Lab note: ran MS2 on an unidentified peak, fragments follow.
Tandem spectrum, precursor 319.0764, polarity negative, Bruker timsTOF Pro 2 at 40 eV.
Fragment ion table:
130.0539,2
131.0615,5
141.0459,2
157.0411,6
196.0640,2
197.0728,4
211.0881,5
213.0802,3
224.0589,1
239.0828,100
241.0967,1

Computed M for [M-H]-: 319.0764 + 1.0073 = 320.0837
Mass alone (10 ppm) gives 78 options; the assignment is C15H16N2O4S, error +1.9 ppm, RDBE 9.
My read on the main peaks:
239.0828 C14H11N2O2-, loss of CH4O2S
211.0881 C13H11N2O-, loss of C2H4O3S
197.0728 C12H9N2O-, loss of C3H6O3S
157.0411 C9H5N2O-, loss of C6H10O3S
131.0615 C8H7N2-, loss of C7H8O4S
Structural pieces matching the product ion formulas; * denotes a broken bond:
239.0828 *N1CCc2c(NC(=O)c3ccoc3C)cccc21
157.0411 *C(=O)Nc1cccc2c1CCN2*
131.0615 *Nc1cccc2c1CCN2*
Note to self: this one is Cc1occc1C(=O)Nc1cccc2c1CCN2S(C)(=O)=O, C15H16N2O4S.
